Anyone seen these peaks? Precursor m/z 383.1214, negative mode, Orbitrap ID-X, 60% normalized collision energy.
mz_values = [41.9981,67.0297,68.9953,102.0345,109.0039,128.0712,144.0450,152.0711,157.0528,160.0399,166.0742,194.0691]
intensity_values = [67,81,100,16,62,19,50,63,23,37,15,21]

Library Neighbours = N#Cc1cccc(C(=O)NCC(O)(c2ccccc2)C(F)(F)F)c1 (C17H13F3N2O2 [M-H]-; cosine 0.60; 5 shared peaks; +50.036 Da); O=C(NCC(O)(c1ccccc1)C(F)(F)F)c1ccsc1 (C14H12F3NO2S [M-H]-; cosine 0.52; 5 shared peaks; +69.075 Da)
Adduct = [M-H]-
Candidate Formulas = C16H30ClO4PS (-1.1 ppm), C18H19F3N2O4 (-2.6 ppm), C16H27ClFO5P (+4.7 ppm); 66 CHNOPSFCl formulas within 5 ppm
Formula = C18H19F3N2O4
Diagnostic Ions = 41.9981 = cyanate
Groups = amide, alcohol, benzene ring, trifluoromethyl
Smiles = O=C(NCC(O)(c1ccccc1)C(F)(F)F)c1coc(C2CCOCC2)n1
